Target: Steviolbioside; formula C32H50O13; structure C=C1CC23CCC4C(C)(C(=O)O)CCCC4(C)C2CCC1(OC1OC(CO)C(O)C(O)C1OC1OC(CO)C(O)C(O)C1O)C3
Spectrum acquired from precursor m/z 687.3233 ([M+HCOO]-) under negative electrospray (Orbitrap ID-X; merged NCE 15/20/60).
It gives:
59.0135: 8.9
71.0135: 9.3
85.0292: 5.0
101.0241: 8.0
113.0241: 4.8
317.2104: 25.0
479.2625: 24.7
641.3153: 100.0
